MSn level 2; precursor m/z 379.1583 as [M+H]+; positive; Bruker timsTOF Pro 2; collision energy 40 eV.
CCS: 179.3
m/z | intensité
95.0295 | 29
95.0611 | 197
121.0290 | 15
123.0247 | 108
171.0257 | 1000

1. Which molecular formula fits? C18H20F2N4O3
2. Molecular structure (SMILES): Cn1nccc1CNC(=O)C1CCCN1C(=O)c1ccccc1OC(F)F
3. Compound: 1-[2-(difluoromethoxy)benzoyl]-N-[(1-methyl-1H-pyrazol-5-yl)methyl]pyrrolidine-2-carboxamide
